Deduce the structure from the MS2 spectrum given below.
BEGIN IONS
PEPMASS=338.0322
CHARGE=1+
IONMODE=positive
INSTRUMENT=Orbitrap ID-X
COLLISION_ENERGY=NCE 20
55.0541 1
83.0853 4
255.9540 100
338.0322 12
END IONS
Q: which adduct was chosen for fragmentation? [M+H]+. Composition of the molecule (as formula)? C14H16BrN3S. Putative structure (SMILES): S=c1[nH]nc(-c2ccccc2Br)n1C1CCCCC1.
